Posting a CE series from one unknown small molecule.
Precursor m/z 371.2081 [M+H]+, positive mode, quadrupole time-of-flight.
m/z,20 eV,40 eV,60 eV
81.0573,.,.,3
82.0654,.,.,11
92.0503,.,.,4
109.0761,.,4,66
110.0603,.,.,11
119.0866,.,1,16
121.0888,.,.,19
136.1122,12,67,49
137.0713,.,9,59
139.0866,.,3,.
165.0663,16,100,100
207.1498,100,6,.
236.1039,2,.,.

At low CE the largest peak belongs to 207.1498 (C12H19N2O+); by high CE, 165.0663 (C8H9N2O2+) is largest.
Question: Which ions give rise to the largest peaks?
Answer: 207.1498 C12H19N2O+; 165.0663 C8H9N2O2+; 137.0713 C7H9N2O+; 136.1122 C9H14N+; 121.0888 C8H11N+; 119.0866 C9H11+; 110.0603 C6H8NO+; 109.0761 C6H9N2+
Question: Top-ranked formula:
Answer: C20H26N4O3
Question: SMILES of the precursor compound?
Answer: Cc1cc(C)c(NC(=O)CN(C)C(=O)Nc2c(C)ccn(C)c2=O)c(C)c1
